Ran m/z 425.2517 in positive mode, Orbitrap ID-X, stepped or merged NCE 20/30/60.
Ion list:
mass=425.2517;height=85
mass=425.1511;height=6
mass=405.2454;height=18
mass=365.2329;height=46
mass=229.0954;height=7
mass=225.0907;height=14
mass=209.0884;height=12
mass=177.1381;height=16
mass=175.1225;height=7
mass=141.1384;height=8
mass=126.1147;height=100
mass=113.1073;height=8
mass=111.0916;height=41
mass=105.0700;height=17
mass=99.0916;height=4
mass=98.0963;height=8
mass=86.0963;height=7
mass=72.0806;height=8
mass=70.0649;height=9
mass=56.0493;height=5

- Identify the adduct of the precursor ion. [M+H]+
- Formula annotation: C22H31F3N4O
- Functional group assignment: tertiary amine, aniline nitrogen, pyridine, piperidine, piperazine, trifluoromethyl, alkyne
- Suggested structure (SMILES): FC(F)(F)c1ccc(N2CCC(OCC#CCN3CCN(C(C)C)CC3)CC2)cn1
